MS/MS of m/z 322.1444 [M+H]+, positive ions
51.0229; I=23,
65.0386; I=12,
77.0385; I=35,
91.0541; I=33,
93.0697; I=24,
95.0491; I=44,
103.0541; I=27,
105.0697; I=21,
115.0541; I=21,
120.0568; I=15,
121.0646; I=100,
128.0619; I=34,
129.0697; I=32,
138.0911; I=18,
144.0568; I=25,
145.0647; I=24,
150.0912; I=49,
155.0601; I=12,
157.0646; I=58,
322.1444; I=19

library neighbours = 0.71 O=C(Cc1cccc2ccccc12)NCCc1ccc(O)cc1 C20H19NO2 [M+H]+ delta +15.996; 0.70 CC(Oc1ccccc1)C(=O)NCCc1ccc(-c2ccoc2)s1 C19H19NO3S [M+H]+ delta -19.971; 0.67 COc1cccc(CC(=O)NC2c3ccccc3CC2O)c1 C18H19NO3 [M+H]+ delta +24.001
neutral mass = 321.1365
candidate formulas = C14H25Cl2N3O (-1.1 ppm), C11H21FN5O3P (+1.6 ppm), C20H19NO3 (+2.0 ppm), C7H22Cl2FN9 (+3.7 ppm), C8H19F4N7S (+3.9 ppm); 19 CHNOPSFCl formulas within 5 ppm
formula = C20H19NO3
fragments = 157.0646 C11H9O+; 150.0912 C9H12NO+; 129.0697 C10H9+; 128.0619 C10H8+; 121.0646 C8H9O+; 95.0491 C6H7O+; 91.0541 C7H7+; 77.0385 C6H5+
smiles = c1ccc2ccc(OCC(=O)NCCc3cccc(O)c3)cc2c1
instrument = Orbitrap ID-X, MSn scans merged into one pseudo-MS2
collision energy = NCE 20/30/40/60 merged
